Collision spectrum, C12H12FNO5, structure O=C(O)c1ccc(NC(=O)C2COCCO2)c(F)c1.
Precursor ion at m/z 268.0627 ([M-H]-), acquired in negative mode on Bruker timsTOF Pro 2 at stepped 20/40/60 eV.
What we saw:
[
268.0627 / 0.47 = C12H11FNO5-
248.0556 / 0.03 = C12H10NO5-
224.0725 / 0.33 = C11H11FNO3-
204.0664 / 1.00 = C11H10NO3-
162.0194 / 0.04 = C8H4NO3-
160.0401 / 0.23 = C9H6NO2-
159.0330 / 0.09 = C9H5NO2-
118.0293 / 0.52 = C7H4NO-
]
